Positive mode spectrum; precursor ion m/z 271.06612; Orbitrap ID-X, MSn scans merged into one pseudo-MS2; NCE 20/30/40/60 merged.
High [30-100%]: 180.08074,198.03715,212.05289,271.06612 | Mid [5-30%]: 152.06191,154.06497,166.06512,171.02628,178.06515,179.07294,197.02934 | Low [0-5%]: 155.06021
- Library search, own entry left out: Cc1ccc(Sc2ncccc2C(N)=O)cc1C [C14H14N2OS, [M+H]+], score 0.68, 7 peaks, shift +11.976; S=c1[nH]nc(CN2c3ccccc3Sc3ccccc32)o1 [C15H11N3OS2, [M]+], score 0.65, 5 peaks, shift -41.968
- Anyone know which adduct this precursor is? [M]+
- Which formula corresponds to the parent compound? C15H13NO2S
- Identify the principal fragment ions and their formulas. 212.05289 C13H10NS+, 198.03715 C12H8NS+, 180.08074 C13H10N+, 179.07294 C13H9N+, 152.06191 C12H8+
- Which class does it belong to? Benzothiazines
- Any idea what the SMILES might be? O=C(O)CCN1c2ccccc2Sc2ccccc21
